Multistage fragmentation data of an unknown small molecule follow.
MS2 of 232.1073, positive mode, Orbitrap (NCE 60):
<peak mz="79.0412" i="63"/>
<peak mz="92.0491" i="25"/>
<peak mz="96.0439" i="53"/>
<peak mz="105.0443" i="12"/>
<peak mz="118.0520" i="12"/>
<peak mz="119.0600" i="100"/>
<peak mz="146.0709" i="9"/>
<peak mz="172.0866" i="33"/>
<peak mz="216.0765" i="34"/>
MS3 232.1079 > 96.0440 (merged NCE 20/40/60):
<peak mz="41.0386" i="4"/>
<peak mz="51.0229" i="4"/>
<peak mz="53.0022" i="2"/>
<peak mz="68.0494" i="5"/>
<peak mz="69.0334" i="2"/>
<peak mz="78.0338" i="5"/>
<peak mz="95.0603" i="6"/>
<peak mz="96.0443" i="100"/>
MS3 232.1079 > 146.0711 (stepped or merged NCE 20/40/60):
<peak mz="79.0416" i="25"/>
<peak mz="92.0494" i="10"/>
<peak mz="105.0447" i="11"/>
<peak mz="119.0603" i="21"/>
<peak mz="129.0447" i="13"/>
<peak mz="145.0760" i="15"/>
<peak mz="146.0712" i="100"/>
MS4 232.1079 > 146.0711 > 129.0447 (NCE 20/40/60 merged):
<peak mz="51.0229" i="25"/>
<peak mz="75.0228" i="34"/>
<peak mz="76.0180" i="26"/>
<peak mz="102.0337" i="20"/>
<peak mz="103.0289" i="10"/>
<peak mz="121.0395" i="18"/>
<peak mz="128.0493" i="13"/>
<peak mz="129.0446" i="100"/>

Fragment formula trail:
C12H14N3O2+ -(C4H6O2)-> C8H8N3+ -(H3N)-> C8H5N2+
{"adduct": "[M+H]+", "formula": "C12H13N3O2", "smiles": "CC(C)c1cc(C(=O)O)nn1-c1ccncc1", "name": "5-(propan-2-yl)-1-(pyridin-4-yl)-1H-pyrazole-3-carboxylic acid"}
